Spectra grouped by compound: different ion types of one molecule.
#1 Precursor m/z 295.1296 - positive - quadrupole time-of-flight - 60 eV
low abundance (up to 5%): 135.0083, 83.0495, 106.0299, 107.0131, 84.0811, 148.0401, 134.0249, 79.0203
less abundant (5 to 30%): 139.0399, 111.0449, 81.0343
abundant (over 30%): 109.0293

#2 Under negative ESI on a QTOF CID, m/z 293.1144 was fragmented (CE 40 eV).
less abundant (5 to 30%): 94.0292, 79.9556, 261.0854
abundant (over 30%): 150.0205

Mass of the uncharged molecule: 294.1223 from 295.1296 as [M+H]+; 294.1217 from 293.1144 as [M-H]-.
What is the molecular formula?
C14H18N2O5
Fragment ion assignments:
from the [M+H]+ precursor, 139.0399 C7H7O3+; 135.0083 C7H3O3+; 111.0449 C6H7O2+; 109.0293 C6H5O2+; 81.0343 C5H5O+
Suggested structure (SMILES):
COC(=O)Cc1occc1C(=O)NC1CCC(=O)N(C)C1
